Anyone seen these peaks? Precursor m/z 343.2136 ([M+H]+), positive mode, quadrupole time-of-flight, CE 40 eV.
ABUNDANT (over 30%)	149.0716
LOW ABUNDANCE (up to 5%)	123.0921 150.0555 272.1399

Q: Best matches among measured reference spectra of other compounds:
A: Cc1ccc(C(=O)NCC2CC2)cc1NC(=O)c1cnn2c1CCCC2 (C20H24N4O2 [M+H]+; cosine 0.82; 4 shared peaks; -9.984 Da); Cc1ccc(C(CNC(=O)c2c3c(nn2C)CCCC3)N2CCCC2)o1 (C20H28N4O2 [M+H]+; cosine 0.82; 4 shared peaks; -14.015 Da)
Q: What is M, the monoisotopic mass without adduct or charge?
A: 342.2056
Q: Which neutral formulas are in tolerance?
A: C19H26N4O2 (+2.2 ppm), C16H30ClF3N2 (+4.0 ppm), C11H31ClN8S (-5.2 ppm); 33 CHNOPSFCl formulas within 10 ppm
Q: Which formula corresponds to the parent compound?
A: C19H26N4O2
Q: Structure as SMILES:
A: c1(C)ccc(C(CNC(=O)c2c3c(nn2C)CCC3)N2CCCC2)o1
